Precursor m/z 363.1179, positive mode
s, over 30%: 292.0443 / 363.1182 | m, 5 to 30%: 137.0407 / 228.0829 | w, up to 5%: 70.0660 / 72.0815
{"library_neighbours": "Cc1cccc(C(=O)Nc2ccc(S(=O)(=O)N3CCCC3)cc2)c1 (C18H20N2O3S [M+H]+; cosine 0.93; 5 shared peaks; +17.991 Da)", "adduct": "[M+H]+", "formula": "C18H19FN2O3S", "smiles": "c1cc(F)c(C)cc1C(=O)Nc1ccc(S(=O)(=O)N2CCCC2)cc1", "name": "4-fluoro-3-methyl-N-[4-(pyrrolidine-1-sulfonyl)phenyl]benzamide", "instrument": "Bruker timsTOF Pro 2", "collision_energy": "20 eV", "ccs": "192.0"}
